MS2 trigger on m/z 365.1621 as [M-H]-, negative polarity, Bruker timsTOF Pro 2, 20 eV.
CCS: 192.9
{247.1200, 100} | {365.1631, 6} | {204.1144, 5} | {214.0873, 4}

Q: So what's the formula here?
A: C20H22N4O3
Q: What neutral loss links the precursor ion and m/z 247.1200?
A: C8H6O
Q: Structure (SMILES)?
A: NC(=O)Nc1cccc(NC(=O)C2CCCN2C(=O)Cc2ccccc2)c1
